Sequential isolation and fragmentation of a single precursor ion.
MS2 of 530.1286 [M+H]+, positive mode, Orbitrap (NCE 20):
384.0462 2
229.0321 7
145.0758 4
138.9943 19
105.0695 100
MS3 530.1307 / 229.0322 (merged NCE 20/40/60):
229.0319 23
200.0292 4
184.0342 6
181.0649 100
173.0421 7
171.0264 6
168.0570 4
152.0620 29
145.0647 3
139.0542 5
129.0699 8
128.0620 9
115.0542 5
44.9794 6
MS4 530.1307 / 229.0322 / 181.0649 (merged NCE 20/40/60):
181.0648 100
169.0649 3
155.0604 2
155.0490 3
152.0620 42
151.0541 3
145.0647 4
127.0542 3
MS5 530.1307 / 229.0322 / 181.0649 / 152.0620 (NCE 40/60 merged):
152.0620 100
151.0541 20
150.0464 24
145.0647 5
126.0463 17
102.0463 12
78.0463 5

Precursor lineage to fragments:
C29H25ClN3O3S+, minus C16H16ClN3O gives C13H9O2S+, minus OS gives C13H9O+, minus CHO gives C12H8+
1. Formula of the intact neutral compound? C29H24ClN3O3S
2. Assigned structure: Cc1ccc(CN(Cc2ccc(-c3ccccc3S(=O)(=O)NC#N)cc2)C(=O)c2ccccc2Cl)cc1
